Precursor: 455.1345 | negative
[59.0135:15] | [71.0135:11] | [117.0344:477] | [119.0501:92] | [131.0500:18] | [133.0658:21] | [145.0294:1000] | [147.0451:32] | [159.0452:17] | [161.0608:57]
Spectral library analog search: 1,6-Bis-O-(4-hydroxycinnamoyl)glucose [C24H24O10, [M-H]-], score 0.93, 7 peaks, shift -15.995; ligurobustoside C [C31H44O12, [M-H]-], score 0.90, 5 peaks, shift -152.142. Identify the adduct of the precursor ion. [M-H]-. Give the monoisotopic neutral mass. 456.1420. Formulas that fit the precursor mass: C16H19F3N10OS (+0.4 ppm), C24H24O9 (-0.6 ppm), C14H29F4N4O2PS2 (+2.6 ppm), C17H22ClFN8O4 (-4.1 ppm), C18H25F4N2O5P (-4.3 ppm); 159 CHNOPSFCl formulas within 5 ppm. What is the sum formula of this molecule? C24H24O9. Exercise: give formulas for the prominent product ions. 145.0294 C9H5O2-, 119.0501 C8H7O-, 117.0344 C8H5O-. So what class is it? Cinnamic acid esters. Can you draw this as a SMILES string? c1cccc(C=CC(=O)OC2OC(COC(=O)C=Cc3ccc(O)cc3)C(O)C(O)C2O)c1. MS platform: Orbitrap ID-X. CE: NCE 60%.
